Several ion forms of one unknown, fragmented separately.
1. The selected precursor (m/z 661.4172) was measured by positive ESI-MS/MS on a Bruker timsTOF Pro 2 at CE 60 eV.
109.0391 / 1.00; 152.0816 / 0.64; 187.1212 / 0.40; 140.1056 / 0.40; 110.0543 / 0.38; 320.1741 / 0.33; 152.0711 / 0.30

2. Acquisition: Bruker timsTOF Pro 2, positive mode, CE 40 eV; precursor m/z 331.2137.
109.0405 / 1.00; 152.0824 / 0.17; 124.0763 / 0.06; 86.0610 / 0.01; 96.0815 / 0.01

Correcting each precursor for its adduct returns 330.2050 from 661.4172 as [2M+H]+, 330.2064 from 331.2137 as [M+H]+.
MolecularFormula:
C18H26N4O2
Fragment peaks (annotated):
from the [M+H]+ precursor, 152.0824 C7H10N3O+; 124.0763 C7H10NO+; 109.0405 C5H5N2O+
Structure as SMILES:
Cc1c(C(=O)N2CCOCC2c2cccn2C)cnn1C(C)(C)C
